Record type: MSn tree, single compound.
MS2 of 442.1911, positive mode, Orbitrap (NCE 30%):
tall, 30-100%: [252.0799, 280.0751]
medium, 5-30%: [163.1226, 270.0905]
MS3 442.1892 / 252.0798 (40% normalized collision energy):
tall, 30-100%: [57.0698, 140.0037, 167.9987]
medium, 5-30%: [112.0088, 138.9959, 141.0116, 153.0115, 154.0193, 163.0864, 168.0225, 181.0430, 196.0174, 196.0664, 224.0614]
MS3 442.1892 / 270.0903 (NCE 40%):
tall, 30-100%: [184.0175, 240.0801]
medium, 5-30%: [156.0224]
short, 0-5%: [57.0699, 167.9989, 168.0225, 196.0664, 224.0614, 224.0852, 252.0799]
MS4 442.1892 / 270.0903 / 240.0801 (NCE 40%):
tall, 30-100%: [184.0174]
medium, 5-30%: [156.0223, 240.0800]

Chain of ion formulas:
C22H28N5O3S+, minus C11H14N2O gives C11H14N3O2S+
adduct: [M+H]+
formula: C22H27N5O3S
smiles: CC(C)CN1C(=O)CSc2cnn(CC(=O)N3CCN(c4ccccc4)CC3)c(=O)c21
